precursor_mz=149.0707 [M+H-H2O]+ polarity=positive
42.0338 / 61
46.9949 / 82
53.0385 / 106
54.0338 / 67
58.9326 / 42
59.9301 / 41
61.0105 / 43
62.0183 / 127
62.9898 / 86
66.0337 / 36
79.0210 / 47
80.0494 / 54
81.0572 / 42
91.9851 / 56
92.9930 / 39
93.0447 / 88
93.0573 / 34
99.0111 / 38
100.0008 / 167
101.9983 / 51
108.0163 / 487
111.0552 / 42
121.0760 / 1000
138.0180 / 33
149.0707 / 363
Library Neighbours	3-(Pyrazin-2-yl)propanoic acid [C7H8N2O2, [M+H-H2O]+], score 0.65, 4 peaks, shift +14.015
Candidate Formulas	C8H10N2O2 (-1.4 ppm)
Formula	C8H10N2O2
Rdbe	5
Smiles	Cc1nccc(CCC(=O)O)n1
Instrument	Orbitrap ID-X, MSn scans merged into one pseudo-MS2
Collision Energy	NCE 20/30/40/60 merged
